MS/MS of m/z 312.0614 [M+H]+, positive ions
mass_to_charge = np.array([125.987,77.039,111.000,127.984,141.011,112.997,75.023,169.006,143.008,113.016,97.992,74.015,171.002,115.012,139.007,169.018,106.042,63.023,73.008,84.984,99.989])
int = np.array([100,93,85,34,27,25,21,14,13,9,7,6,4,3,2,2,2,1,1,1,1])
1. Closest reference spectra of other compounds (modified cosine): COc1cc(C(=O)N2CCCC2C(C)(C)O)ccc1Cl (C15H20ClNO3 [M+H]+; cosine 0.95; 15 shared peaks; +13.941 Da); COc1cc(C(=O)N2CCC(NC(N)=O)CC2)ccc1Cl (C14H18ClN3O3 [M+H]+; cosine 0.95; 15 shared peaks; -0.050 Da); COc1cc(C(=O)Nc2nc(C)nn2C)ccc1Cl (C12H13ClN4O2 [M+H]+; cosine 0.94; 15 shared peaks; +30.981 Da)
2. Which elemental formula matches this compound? C12H13ClF3NO3
3. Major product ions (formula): 141.011 C7H6ClO+, 125.987 C6H3ClO+, 111.000 C6H4Cl+, 77.039 C6H5+, 75.023 C6H3+
4. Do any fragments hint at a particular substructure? 77.039 = phenyl
5. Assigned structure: c1c(C(=O)N(C)CC(O)C(F)(F)F)ccc(Cl)c1OC
6. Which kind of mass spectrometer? Bruker timsTOF Pro 2
7. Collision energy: 60 eV
8. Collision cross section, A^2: 163.1
